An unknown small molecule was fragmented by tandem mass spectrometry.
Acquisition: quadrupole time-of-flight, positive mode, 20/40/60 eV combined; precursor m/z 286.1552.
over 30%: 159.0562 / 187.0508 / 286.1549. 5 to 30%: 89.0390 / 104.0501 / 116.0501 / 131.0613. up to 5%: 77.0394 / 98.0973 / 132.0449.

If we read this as [M+H]+, the neutral should be 286.1552 - 1.0073 = 285.1479 Da.
Even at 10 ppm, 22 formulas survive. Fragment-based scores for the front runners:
C16H19N3O2 +0.7 ppm, 100%
C13H23ClF3N +2.8 ppm, 50%
C8H23N5O4S +3.0 ppm, 77%
C11H20ClN7 +3.7 ppm, 86%
C9H16FN9O +6.1 ppm, 73%
Of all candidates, C16H19N3O2 explains the product ions best (+0.7 ppm, RDBE 9).
Interpretation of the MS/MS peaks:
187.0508 C10H7N2O2+, loss of C6H13N
159.0562 C9H7N2O+, loss of C7H13NO
131.0613 C8H7N2+, loss of C8H13NO2
116.0501 C8H6N+, loss of C8H14N2O2
104.0501 C7H6N+, loss of C9H14N2O2
89.0390 C7H5+, loss of C9H15N3O2
Substructures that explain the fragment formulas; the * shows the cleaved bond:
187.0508 *C(=O)c1cccc(-n2cc[nH]c2=O)c1
159.0562 *c1cccc(-n2cc[nH]c2=O)c1
Final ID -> O=C(c1cccc(-n2cc[nH]c2=O)c1)N1CCCCCC1 | C16H19N3O2
